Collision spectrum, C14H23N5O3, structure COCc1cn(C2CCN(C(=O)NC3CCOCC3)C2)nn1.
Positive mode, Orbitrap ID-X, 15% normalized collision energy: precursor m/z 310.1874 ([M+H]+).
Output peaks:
small:
68.0494 [C4H6N+] / 149.0710 [C8H9N2O+] / 183.1240 [C8H15N4O+] / 250.1551
medium:
71.0491 [C4H7O+] / 94.0650 [C6H8N+] / 96.0443 [C5H6NO+] / 112.0392 [C5H6NO2+] / 113.0709 [C5H9N2O+] / 155.1178 [C8H15N2O+] / 282.1815
large:
70.0650 [C4H8N+] / 123.0916 [C7H11N2+] / 181.0972 [C9H13N2O2+] / 197.1285 [C10H17N2O2+] / 310.1873 [C14H24N5O3+]
